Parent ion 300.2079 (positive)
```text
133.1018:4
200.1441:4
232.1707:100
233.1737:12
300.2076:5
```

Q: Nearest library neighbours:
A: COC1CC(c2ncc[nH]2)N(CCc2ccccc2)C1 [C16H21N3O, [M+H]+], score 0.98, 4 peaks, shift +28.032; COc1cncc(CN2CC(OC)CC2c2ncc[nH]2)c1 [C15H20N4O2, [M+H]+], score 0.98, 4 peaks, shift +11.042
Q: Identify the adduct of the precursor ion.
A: [M+H]+
Q: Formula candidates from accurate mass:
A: C18H25N3O (+2.9 ppm), C8H26FN9S (-3.2 ppm), C12H27F2N3O3 (-4.8 ppm), C11H22FN9 (+8.0 ppm); 11 CHNOPSFCl formulas within 10 ppm
Q: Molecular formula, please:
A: C18H25N3O
Q: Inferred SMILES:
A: CCc1ccc(CCN2CC(OC)CC2c2ncc[nH]2)cc1
Q: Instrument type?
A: Bruker timsTOF Pro 2
Q: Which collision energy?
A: 20 eV
Q: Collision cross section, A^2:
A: 169.7
